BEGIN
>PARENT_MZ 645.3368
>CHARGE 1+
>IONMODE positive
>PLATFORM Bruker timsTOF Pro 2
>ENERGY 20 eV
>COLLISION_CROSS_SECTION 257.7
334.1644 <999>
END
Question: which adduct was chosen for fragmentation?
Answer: [2M+Na]+
Question: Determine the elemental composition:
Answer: C17H21N5O
Question: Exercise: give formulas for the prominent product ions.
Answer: 334.1644 C17H21N5NaO+
